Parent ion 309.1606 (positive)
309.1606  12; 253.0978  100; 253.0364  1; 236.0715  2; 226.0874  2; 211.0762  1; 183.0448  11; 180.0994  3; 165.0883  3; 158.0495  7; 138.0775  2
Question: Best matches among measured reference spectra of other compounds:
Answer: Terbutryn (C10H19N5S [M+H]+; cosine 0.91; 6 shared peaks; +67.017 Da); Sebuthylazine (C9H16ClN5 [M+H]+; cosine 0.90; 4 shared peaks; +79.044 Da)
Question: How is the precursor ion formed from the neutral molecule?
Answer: [M+H]+
Question: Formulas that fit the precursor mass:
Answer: C12H20N8S (+0.5 ppm), C11H22ClFN6O (+1.8 ppm), C11H21F5N2O2 (+3.3 ppm); 15 CHNOPSFCl formulas within 5 ppm
Question: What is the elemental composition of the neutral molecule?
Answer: C12H20N8S
Question: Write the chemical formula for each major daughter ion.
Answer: 253.0978 C8H13N8S+
Question: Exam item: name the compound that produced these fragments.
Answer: N2-TERT-BUTYL-N4-ETHYL-6-[3-(METHYLSULFANYL)-1H-1,2,4-TRIAZOL-1-YL]-1,3,5-TRIAZINE-2,4-DIAMINE
Question: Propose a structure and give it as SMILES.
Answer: CCNc1nc(NC(C)(C)C)nc(-n2cnc(SC)n2)n1
Question: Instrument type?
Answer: Orbitrap ID-X
Question: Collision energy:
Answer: NCE 30
